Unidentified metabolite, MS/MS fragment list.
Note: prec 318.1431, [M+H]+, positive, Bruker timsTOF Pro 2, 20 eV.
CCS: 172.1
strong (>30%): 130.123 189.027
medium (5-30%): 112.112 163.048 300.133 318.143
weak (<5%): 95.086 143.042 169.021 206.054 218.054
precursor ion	C14H19F3N3O2+
formula	C14H18F3N3O2
rdbe	6
smiles	O=C(NCC1CCCCC1O)Nc1ccc(C(F)(F)F)nc1
name	3-{[(1S,2R)-2-hydroxycyclohexyl]methyl}-1-[6-(trifluoromethyl)pyridin-3-yl]urea
